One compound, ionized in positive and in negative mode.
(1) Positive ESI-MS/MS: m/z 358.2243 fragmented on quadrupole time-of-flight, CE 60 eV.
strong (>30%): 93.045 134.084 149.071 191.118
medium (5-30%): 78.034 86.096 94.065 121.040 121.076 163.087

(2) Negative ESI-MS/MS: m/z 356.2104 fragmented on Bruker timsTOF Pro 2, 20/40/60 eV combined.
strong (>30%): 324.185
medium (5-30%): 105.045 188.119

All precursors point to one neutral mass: 357.2170 from 358.2243 as [M+H]+; 357.2177 from 356.2104 as [M-H]-.
Q: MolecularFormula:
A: C19H27N5O2
Q: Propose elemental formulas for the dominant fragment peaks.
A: from the [M-H]- precursor, 324.185 C18H22N5O-, 188.119 C11H14N3-, 105.045 C6H5N2-
Q: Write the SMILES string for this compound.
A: CCCN(CC)c1ccc(C(=O)N2CC(OC)CC2c2ncc[nH]2)cn1
